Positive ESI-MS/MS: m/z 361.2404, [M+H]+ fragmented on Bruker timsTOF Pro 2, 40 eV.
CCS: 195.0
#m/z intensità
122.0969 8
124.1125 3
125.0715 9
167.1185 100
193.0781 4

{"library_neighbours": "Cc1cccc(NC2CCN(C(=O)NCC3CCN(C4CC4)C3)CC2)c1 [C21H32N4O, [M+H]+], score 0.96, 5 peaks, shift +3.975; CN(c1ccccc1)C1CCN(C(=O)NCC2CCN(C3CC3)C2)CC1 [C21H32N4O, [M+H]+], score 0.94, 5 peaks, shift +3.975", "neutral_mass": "360.2325", "formula": "C20H29FN4O", "fragments": "193.0781 C10H10FN2O+; 167.1185 C9H15N2O+; 125.0715 C6H9N2O+; 124.1125 C8H14N+; 122.0969 C8H12N+", "groups": "tertiary amine; aniline nitrogen; urea; benzene ring; piperidine; pyrrolidine; aryl fluoride", "smiles": "O=C(NCC1CCN(C2CC2)C1)N1CCC(Nc2ccc(F)cc2)CC1"}
